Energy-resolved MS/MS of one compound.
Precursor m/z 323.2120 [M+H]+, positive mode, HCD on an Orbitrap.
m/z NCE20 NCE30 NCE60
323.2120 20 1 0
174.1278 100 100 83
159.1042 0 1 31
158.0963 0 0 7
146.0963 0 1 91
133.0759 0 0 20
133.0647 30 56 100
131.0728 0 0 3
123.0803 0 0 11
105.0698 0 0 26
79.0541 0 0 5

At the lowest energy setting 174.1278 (C12H16N+) is the base peak; at the highest, 133.0647 (C9H9O+) is.
Q: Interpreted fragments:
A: 174.1278 C12H16N+; 159.1042 C11H13N+; 146.0963 C10H12N+; 133.0647 C9H9O+; 105.0698 C8H9+
Q: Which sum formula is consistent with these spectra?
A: C21H26N2O
Q: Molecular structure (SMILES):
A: Cc1ccc(C(=O)NCCc2ccc3c(c2)CCCN3C)cc1C
